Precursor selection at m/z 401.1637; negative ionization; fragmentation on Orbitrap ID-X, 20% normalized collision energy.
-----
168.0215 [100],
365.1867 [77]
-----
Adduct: [M+Cl]-. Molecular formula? C22H26N2O3. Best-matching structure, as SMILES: CCc1cccc(OCC(=O)Nc2cccc(C(=O)N3CCCCC3)c2)c1.
